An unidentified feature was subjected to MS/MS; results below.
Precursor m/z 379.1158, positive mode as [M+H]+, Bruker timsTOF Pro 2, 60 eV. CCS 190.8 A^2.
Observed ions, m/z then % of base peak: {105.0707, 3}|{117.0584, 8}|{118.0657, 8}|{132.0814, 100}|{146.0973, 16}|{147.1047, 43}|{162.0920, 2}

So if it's [M+H]+, the molecule itself is 379.1158 - 1.0073 = 378.1085 Da.
Elemental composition C18H22N2O3S2 (+3.5 ppm, RDBE 9), picked from 146 formulas within 10 ppm.
Reading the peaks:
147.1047 C10H13N+, loss of C8H10NO3S2
146.0973 C10H12N+, loss of C8H11NO3S2
132.0814 C9H10N+, loss of C9H13NO3S2
118.0657 C8H8N+, loss of C10H15NO3S2
117.0584 C8H7N+, loss of C10H16NO3S2
Everything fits CCc1cccc2c1N(S(=O)(=O)c1ccc(CCNC(C)=O)s1)CC2, a C18H22N2O3S2 molecule.
Other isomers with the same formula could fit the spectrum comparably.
